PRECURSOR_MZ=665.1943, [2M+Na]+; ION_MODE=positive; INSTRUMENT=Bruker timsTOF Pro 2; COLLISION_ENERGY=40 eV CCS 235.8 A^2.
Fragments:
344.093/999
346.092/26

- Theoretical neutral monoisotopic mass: 321.1035
- Provide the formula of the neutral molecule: C16H19NO4S
- Which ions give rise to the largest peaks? 344.093 C16H19NNaO4S+
